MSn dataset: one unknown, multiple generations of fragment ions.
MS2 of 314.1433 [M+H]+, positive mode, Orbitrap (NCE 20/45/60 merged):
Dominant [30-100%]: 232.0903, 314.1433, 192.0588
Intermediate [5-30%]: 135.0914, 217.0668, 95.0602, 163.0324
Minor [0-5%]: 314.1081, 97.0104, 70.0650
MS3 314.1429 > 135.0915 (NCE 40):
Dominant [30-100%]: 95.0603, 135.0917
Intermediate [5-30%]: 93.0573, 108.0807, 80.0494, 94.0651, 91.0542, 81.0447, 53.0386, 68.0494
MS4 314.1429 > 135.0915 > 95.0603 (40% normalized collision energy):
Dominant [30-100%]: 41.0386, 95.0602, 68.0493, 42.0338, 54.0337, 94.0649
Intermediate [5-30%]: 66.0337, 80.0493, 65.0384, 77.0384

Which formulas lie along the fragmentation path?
C16H20N5S+ -(C8H9N3S)-> C8H11N2+ -(C3H4)-> C5H7N2+
Formula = C16H19N5S
Smiles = CCc1cc2c(N3CC(Cn4cc(C)cn4)C3)ncnc2s1
